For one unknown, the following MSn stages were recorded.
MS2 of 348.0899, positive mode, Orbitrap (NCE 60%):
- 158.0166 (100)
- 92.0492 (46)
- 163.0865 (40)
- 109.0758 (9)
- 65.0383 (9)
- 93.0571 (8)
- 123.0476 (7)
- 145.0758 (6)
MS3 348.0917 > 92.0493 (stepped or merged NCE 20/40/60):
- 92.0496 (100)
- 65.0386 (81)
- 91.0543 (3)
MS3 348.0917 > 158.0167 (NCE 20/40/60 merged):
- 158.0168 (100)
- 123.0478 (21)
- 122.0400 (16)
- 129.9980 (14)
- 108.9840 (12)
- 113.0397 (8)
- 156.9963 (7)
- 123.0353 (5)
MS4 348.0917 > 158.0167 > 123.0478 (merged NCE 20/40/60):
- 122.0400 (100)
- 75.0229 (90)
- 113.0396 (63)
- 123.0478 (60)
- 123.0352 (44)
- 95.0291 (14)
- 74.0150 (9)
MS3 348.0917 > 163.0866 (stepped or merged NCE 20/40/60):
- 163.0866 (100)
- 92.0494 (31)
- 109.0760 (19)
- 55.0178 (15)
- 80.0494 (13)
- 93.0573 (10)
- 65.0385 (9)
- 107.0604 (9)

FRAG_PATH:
C17H16ClFN3O2+ -(C11H10ClFN2O2)-> C6H6N+
C17H16ClFN3O2+ -(C10H10N2O2)-> C7H6ClFN+ -(Cl)-> C7H6FN+
C17H16ClFN3O2+ -(C8H5ClFNO)-> C9H11N2O+
Adduct:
[M+H]+
Which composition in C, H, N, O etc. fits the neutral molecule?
C17H15ClFN3O2
Compound:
EiM08-09420
SMILES:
O=C(NCc1cccnc1)C1CC(=O)N(c2ccc(Cl)c(F)c2)C1
